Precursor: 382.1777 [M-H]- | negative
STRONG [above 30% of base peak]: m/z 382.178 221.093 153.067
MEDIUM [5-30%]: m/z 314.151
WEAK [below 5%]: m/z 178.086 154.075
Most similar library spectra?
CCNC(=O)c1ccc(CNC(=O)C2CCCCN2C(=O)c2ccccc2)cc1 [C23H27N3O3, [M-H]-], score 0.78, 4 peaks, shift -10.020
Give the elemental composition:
C21H25N3O4
Identify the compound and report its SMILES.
c1cc(CNC(=O)C2CCCCN2C(=O)c2ccco2)ccc1C(=O)NCC
Instrument:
Bruker timsTOF Pro 2
Collision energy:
20 eV
CCS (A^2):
201.7
